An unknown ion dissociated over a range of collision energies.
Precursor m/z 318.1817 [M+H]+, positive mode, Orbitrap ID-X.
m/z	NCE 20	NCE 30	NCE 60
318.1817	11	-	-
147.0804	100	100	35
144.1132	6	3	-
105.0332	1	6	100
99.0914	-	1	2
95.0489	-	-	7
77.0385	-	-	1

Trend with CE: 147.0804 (C10H11O+) dominant early, 105.0332 (C7H5O+) dominant late.
formula	C17H23N3O3
smiles	N1(CC(N)=O)CCN(C(=O)C2(c3ccccc3)CCCO2)CC1
